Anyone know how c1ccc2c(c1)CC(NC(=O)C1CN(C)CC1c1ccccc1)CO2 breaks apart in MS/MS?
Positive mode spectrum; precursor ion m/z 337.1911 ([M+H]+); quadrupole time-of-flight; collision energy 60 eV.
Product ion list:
127.055 [100%] / 117.071 [63%] / 115.055 [34%] / 145.065 [26%] / 105.071 [25%] / 91.055 [24%] / 129.070 [16%] / 79.055 [8%] / 77.039 [8%] / 103.055 [7%] / 133.066 [5%] / 144.081 [5%] / 158.096 [4%] / 143.073 [3%] / 134.097 [3%]
Ion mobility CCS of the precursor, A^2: 183.2
